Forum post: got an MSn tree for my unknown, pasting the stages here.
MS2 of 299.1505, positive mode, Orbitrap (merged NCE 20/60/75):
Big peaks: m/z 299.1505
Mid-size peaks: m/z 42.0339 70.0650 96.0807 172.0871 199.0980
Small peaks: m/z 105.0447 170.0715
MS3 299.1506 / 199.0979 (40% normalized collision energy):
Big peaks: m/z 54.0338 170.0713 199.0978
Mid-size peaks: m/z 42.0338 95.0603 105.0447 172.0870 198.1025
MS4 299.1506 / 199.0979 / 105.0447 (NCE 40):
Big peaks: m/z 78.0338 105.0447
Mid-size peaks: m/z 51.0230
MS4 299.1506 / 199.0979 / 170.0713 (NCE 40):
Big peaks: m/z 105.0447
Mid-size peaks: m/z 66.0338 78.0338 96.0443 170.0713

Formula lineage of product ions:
C16H19N4O2+, minus C5H8O2 gives C11H11N4+, minus C5H6N2 gives C6H5N2+
C16H19N4O2+, minus C5H8O2 gives C11H11N4+, minus CH3N gives C10H8N3+
Q: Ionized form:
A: [M+H]+
Q: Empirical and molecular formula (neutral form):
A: C16H18N4O2
Q: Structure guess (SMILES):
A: Cc1cc(N2CC3COCC(C2)O3)nc(-c2cccnc2)n1
